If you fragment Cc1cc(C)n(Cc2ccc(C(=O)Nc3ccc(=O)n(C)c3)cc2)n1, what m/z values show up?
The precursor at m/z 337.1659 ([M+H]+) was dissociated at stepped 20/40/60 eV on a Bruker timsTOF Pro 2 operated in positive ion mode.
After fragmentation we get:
m/z 82.0300 = 0.14 / 89.0396 = 0.06 / 90.0476 = 0.17 / 95.0614 = 0.04 / 118.0423 = 0.21 / 119.0501 = 0.26 / 123.0564 = 0.56 / 213.1033 = 0.06 / 241.0980 = 0.37 / 337.1672 = 1.00
CCS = 172.6
